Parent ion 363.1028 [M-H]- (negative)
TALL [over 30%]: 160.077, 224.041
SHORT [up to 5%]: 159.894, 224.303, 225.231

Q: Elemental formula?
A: C17H20N2O5S
Q: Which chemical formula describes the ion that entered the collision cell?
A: C17H19N2O5S-
Q: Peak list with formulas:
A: 224.041 C10H10NO3S-, 160.077 C10H10NO-
Q: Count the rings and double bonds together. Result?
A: 9
Q: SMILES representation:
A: COCC(NS(=O)(=O)c1ccc2c(c1)CCCC(=O)N2)c1ccco1
Q: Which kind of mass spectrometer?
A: Bruker timsTOF Pro 2
Q: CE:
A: 40 eV
Q: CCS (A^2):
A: 198.0
